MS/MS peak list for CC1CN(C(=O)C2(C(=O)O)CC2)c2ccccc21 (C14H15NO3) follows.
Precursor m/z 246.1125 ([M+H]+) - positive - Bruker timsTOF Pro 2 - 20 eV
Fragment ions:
95.013   13
113.024   64
134.097   47
160.076   28
170.060   2
228.103   100
246.113   14
